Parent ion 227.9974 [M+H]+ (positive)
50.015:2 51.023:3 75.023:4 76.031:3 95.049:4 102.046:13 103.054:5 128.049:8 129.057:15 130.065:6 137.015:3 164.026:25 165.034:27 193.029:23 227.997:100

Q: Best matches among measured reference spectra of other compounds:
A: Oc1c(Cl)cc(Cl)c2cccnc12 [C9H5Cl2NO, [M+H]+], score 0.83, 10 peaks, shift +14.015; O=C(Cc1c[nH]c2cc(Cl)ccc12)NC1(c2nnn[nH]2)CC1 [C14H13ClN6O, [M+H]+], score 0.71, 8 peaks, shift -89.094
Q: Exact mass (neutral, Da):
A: 226.9905
Q: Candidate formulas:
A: C5H6FNO6S (+0.6 ppm), C10H7Cl2NO (-1.5 ppm), C7H3FN3O3P (+2.3 ppm); 6 CHNOPSFCl formulas within 5 ppm
Q: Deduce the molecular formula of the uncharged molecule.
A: C10H7Cl2NO
Q: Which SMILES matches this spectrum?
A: Cc1ccc2c(Cl)cc(Cl)c(O)c2n1
Q: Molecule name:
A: Chlorquinaldol
Q: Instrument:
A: Orbitrap ID-X, MSn scans merged into one pseudo-MS2
Q: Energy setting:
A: NCE 20/40/60 merged
